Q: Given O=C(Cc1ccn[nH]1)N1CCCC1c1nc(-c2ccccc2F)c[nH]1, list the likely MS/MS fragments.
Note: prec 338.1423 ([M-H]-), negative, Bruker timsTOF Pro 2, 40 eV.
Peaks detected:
230.109:100[C13H13FN3-] 202.079:15[C11H9FN3-] 161.052:8[C9H6FN2-] 201.083:8[C12H10FN2-] 213.083:6[C13H10FN2-] 141.045:5[C9H5N2-] 186.046:3[C10H5FN3-] 228.094:2[C13H11FN3-]
CCS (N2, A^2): 201.0
